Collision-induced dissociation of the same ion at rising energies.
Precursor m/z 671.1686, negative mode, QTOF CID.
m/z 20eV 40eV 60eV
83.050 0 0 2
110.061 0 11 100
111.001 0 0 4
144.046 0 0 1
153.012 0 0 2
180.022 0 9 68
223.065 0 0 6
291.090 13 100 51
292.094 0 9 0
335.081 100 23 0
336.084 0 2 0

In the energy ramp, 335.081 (C16H16ClN2O4-) starts as the base peak and 110.061 (C6H8NO-) ends as it.
{"adduct": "[2M-H]-", "fragments": "335.081 C16H16ClN2O4-, 291.090 C15H16ClN2O2-, 180.022 C9H7ClNO-, 110.061 C6H8NO-", "formula": "C16H17ClN2O4", "smiles": "N1(C(=O)c2ccc(Cl)cc2)CCN(C(=O)C2(C(=O)O)CC2)CC1"}
